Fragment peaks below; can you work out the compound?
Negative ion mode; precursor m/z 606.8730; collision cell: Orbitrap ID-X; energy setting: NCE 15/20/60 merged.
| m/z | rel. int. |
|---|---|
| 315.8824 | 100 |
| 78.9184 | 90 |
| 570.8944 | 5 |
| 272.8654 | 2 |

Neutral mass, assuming [M+Cl]-: 606.8730 - 34.9694 = 571.9036 Da.
Allowing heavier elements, C16H8Br2F6N6O fits at +1.0 ppm (RDBE 12).
Main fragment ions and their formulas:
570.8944 C16H7Br2F6N6O-, loss of hydrogen chloride (ClH)
315.8824 C7H4Br2N5-, loss of C9H4ClF6NO
78.9184 Br-, loss of C16H8BrClF6N6O; bromide
Pieces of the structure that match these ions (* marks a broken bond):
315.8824 *Nc1c(Br)cc(Br)cc1-c1nn[nH]n1
Compound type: Organoheterocyclic compounds > Azoles > Tetrazoles
Structure: O=C(Nc1cc(C(F)(F)F)cc(C(F)(F)F)c1)Nc1c(Br)cc(Br)cc1-c1nn[nH]n1 (C16H8Br2F6N6O).
Other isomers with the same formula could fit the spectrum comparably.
